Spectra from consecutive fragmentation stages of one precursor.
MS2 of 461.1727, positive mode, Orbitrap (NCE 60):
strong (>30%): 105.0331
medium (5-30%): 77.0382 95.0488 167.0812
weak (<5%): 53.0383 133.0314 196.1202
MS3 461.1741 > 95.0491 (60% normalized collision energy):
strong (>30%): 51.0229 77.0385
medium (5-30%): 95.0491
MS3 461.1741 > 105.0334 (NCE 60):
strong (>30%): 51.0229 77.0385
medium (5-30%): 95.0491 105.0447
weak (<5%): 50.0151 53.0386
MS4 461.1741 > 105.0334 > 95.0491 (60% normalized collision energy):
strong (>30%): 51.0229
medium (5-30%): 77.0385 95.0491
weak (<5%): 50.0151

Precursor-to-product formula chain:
C23H29N2O6S+ -(C17H22N2O5S)-> C6H7O+
C23H29N2O6S+ -(C16H24N2O5S)-> C7H5O+
ADDUCT: [M+H]+
FORMULA: C23H28N2O6S
SMILES: CCOc1cc(NC(=O)c2ccccc2)c(OCC)cc1NC(=O)CC1CCS(=O)(=O)C1
